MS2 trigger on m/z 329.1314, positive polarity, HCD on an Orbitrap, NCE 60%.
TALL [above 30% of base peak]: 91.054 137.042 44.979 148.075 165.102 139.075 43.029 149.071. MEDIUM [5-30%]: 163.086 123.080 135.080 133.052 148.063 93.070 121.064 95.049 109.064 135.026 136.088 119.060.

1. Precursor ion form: [M+H]+
2. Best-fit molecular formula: C18H20N2O2S
3. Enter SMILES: COc1cc(C=NNC(=O)CSc2ccccc2C)ccc1C
